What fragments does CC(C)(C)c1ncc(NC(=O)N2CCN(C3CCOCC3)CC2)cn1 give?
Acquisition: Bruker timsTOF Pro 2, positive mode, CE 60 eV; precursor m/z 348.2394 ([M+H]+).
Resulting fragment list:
70.066 2 C4H8N+, 87.093 6 C4H11N2+, 95.025 5, 99.092 8 C5H11N2+, 122.035 27 C5H4N3O+, 134.036 3 C6H4N3O+, 135.043 17, 137.071 10 C7H9N2O+, 148.051 38 C7H6N3O+, 151.087 4 C8H11N2O+, 162.067 25 C8H8N3O+, 163.074 84, 171.150 4 C9H19N2O+, 178.098 100 C9H12N3O+
CCS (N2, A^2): 201.0
